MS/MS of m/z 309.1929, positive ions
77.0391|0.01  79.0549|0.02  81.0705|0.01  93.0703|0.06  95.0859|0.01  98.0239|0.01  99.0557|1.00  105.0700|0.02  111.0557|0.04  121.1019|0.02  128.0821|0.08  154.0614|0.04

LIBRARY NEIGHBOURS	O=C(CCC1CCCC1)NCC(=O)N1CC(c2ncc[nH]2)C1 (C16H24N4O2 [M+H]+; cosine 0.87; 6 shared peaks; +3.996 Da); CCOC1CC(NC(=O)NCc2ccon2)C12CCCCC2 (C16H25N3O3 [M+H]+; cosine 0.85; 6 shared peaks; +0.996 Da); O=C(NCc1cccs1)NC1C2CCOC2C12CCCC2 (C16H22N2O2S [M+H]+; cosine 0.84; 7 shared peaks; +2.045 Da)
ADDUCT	[M+H]+
FORMULA	C15H24N4O3
SMILES	Cc1noc(CCNC(=O)NC2CC3(COC(C)(C)C3)C2)n1
INSTRUMENT	Bruker timsTOF Pro 2
COLLISION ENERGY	40 eV
CCS	182.8
